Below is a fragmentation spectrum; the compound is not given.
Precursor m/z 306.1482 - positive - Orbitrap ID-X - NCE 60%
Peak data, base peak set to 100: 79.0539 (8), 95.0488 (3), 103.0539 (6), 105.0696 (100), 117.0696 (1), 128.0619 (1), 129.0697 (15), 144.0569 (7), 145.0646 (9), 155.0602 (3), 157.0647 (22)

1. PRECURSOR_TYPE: [M+H]+
2. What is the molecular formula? C20H19NO2
3. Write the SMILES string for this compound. CC(NC(=O)COc1cccc2ccccc12)c1ccccc1
